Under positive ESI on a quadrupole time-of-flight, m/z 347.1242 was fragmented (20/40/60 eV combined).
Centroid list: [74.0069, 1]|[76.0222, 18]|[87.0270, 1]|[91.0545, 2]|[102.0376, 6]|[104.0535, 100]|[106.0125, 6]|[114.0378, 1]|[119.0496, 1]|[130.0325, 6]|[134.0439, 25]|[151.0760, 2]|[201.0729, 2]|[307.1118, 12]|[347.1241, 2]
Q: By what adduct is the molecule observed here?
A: [M+H]+
Q: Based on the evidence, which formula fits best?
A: C15H20F2N2O3S
Q: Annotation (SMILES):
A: FC(F)Oc1cc(CCNC(=O)N2CCSCC2)ccc1OC
